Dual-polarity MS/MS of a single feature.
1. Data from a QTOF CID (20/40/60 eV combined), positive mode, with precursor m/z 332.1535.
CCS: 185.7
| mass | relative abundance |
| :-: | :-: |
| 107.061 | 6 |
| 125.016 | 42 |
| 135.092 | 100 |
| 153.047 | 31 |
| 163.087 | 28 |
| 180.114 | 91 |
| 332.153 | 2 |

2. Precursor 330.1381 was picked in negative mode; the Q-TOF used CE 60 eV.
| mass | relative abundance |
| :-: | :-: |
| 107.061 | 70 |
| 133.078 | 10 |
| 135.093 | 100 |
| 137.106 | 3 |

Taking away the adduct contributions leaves 331.1462 from 332.1535 as [M+H]+, 331.1454 from 330.1381 as [M-H]-.
Anyone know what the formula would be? C18H22ClN3O. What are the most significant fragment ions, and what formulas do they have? from the [M+H]+ precursor, 163.087 C9H11N2O+, 153.047 C9H10Cl+, 135.092 C8H11N2+, 125.016 C7H6Cl+, 107.061 C6H7N2+. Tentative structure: CC(C)(NC(=O)Cc1n[nH]c2c1CCCC2)c1cccc(Cl)c1.
